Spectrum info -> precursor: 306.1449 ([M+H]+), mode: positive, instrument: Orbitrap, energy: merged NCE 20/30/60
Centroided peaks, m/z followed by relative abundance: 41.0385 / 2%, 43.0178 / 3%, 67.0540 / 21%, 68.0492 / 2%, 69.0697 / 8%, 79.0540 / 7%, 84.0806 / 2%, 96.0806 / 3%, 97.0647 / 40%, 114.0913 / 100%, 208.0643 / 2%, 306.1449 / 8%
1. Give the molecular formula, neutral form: C15H19N3O4
2. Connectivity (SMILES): c1(NC(=O)C(N)C2CCOCC2)ccc2c(c1)OCC(=O)N2
